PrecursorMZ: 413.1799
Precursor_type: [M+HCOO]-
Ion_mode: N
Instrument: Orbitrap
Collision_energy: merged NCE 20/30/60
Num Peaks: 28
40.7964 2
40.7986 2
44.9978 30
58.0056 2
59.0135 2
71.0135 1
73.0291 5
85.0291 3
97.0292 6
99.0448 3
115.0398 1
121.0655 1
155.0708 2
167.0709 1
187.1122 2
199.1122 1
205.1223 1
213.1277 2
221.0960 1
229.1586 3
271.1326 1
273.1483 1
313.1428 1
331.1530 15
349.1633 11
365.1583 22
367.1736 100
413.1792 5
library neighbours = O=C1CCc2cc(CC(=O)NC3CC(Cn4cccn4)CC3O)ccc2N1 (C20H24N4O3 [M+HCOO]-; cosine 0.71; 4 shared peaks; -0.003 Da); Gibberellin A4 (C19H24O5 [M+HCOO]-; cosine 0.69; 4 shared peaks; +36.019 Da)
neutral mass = 368.1835
formula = C19H28O7
precursor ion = C20H29O9-
name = Longilactone, delta-4(18)-Isomer, 2alpha-alcoho
smiles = C=C1CC(O)C(O)C2(C)C1C(O)C1OC(=O)C3C(C)C(O)C(O)C2C13C
reported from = Eurycoma longifolia
